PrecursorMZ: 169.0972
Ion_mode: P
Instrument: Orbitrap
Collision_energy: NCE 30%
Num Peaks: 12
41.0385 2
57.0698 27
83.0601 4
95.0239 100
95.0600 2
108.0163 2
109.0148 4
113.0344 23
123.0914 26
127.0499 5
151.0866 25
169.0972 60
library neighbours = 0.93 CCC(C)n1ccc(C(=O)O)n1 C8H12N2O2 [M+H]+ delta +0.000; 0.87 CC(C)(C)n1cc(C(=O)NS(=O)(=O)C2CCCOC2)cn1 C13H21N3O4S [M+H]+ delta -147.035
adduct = [M+H]+
neutral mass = 168.0899
formula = C8H12N2O2
diagnostic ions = 57.0698 = butyl cation
smiles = CC(C)Cn1ccc(C(=O)O)n1
name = 1-ISOBUTYL-1H-PYRAZOLE-3-CARBOXYLIC ACID
